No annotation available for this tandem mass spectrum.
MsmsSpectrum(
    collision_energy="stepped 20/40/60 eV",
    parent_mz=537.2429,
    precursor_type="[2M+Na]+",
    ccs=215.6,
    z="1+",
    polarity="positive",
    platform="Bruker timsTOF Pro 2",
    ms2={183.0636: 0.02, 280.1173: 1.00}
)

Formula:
C12H19NO5
Please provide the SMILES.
C(=O)(COCC1CCCO1)N1CCCC1C(=O)O
